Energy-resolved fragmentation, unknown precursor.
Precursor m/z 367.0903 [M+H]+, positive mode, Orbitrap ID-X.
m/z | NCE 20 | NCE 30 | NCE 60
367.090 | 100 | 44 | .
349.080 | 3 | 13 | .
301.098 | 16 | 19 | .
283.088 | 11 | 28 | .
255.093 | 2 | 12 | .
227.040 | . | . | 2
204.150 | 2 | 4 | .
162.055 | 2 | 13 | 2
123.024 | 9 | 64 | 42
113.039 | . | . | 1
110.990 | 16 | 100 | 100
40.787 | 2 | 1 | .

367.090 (C20H16FN2O2S+) dominates at low energy and 110.990 (C5H3OS+) at high energy.
Formula	C20H15FN2O2S
Smiles	O=C(Nc1ccc2c(c1)N(C(=O)c1cccs1)CC2)c1ccc(F)cc1
